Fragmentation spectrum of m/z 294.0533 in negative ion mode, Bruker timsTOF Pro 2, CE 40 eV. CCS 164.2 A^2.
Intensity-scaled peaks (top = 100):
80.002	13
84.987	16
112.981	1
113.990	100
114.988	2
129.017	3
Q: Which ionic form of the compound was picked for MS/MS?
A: [M-H]-
Q: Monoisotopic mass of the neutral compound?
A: 295.0602
Q: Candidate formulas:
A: C12H16ClF2NOS (-1.2 ppm), C10H12F3N3O2S (+1.2 ppm), C6H16Cl2FN5O3 (-2.9 ppm), C12H10F5NO2 (-8.8 ppm); 49 CHNOPSFCl formulas within 10 ppm
Q: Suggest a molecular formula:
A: C10H12F3N3O2S
Q: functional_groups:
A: methoxy, urea, thiazole, trifluoromethyl
Q: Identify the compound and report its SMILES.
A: c1(NC(=O)NCC2CC2C(F)(F)F)ncc(OC)s1
